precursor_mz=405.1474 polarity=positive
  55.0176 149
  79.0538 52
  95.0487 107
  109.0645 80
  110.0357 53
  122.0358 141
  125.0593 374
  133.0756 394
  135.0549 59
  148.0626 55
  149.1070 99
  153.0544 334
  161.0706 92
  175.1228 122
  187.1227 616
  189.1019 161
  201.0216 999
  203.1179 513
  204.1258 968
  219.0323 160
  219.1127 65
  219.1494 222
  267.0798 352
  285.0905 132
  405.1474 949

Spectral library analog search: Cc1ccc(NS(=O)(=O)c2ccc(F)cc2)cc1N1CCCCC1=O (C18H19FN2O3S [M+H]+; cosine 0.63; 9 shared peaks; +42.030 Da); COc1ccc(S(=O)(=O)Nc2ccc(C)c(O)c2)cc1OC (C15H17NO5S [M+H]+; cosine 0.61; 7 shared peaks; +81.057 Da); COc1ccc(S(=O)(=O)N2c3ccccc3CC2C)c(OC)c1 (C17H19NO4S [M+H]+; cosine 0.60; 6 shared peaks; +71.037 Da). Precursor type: [M+H]+. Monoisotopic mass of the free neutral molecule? 404.1406. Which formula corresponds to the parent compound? C20H24N2O5S. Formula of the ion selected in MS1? C20H25N2O5S+. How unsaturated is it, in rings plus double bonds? 10. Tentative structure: c1(N2CCCCC2=O)cc(NS(=O)(=O)c2ccc(OC)cc2OC)ccc1C. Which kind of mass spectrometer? Orbitrap ID-X. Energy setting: NCE 20/30/60 merged.
